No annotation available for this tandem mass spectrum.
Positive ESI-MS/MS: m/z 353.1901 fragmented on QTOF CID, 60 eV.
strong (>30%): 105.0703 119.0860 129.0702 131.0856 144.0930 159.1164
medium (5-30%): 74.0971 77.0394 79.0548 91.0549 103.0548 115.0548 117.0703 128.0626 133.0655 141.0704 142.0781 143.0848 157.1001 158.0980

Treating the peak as [M+H]+ leaves a neutral of 353.1901 - 1.0073 = 352.1828 Da.
46 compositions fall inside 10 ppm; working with C18H28N2O3S (+2.2 ppm; RDBE 6).
Taking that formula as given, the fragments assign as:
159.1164 C12H15+, loss of C6H14N2O3S
144.0930 C11H12+, loss of C7H17N2O3S
131.0856 C10H11+, loss of C8H18N2O3S
129.0702 C10H9+, loss of C8H20N2O3S
119.0860 C9H11+, loss of C9H18N2O3S
105.0703 C8H9+, loss of C10H20N2O3S
91.0549 C7H7+, loss of C11H22N2O3S; benzyl/tropylium
Assigned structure CCN(CC)S(=O)(=O)CC(=O)N1CCC(c2ccc(C)cc2C)C1; molecular formula C18H28N2O3S.
